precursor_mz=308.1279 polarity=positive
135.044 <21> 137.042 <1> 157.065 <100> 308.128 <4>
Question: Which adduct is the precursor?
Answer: [M+H]+
Question: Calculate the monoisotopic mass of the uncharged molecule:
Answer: 307.1208
Question: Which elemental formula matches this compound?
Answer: C19H17NO3
Question: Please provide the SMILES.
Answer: COc1ccc(C(=O)NCc2ccc(-c3ccoc3)cc2)cc1
Question: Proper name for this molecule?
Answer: N-(4-(furan-3-yl)benzyl)-4-methoxybenzamide
Question: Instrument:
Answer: Orbitrap ID-X
Question: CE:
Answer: NCE 20%
